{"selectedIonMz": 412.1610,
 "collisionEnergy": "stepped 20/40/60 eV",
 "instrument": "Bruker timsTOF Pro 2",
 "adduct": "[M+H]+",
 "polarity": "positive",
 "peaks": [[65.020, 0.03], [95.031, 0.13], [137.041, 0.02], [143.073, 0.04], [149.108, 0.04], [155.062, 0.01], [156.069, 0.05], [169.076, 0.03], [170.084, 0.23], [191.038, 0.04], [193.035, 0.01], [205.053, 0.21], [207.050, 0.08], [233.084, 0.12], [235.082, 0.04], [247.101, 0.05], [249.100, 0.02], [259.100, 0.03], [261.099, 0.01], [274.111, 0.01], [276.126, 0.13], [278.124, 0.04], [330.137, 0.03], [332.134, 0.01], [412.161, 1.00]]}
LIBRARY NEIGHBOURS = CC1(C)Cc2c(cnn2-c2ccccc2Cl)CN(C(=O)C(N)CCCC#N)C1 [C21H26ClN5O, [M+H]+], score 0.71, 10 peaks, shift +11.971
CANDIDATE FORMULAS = C20H24ClF2N3O2 (+2.9 ppm), C17H28ClF2N3O2S (-5.3 ppm), C14H27FN5O4PS (+7.7 ppm), C21H25F3NO2P (-9.2 ppm); 139 CHNOPSFCl formulas within 10 ppm
FORMULA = C20H24ClF2N3O2
PRECURSOR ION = C20H25ClF2N3O2+
RDBE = 9
GROUPS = amide, benzene ring, pyrazole, aryl chloride
SMILES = CC1(C)Cc2c(cnn2-c2ccccc2Cl)CN(C(=O)CCOCC(F)F)C1
